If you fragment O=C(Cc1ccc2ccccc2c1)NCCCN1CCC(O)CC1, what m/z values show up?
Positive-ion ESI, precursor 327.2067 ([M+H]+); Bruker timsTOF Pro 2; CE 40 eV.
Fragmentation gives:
<peaks>
* 114.092 [2]
* 141.070 [100]
* 142.123 [4]
* 169.065 [4]
* 170.097 [13]
* 226.123 [85]
</peaks>
